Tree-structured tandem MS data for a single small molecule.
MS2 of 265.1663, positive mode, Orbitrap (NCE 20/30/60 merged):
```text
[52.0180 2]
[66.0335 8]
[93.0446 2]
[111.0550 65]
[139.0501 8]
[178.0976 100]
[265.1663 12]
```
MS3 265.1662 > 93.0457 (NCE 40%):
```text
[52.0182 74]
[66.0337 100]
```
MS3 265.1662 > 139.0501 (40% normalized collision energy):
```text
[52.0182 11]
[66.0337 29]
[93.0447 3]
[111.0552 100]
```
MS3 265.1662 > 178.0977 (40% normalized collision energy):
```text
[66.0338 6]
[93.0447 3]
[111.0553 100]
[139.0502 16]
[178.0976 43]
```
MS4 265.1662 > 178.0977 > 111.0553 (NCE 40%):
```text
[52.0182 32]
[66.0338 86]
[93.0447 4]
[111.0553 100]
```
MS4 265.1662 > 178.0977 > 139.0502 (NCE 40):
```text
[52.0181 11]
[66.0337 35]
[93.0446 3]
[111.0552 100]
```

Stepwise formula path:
C13H21N4O2+ -(C4H9NO)-> C9H12N3O+ -(C4H5N)-> C5H7N2O+
adduct	[M+H]+
formula	C13H20N4O2
smiles	Cc1cnc(C(=O)N(C)CCN2CCOCC2)cn1
